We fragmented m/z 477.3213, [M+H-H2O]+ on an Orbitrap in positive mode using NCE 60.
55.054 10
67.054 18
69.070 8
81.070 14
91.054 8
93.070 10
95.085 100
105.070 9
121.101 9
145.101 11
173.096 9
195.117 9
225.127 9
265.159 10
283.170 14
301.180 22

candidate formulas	C28H46O7 (+0.5 ppm), C26H46ClF3N2O (-1.0 ppm), C29H45ClF2N2 (+1.3 ppm), C22H47FN6OS2 (+1.8 ppm), C29H47FO3S (+3.2 ppm); 41 CHNOPSFCl formulas within 5 ppm
formula	C28H46O7
name	Makisteron-A
smiles	CC(CC(O)C(C)(O)C1CCC2(O)C3=CC(=O)C4CC(O)C(O)CC4(C)C3CCC12C)C(C)(C)O
